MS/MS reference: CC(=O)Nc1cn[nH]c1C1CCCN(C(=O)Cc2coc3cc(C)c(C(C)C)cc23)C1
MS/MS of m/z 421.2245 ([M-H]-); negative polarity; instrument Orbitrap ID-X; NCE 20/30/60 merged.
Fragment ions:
- small, <5%: 96.0562; 150.0667
- medium, 5-30%: 138.0667; 165.1139; 421.2245
- large, >30%: 207.1247
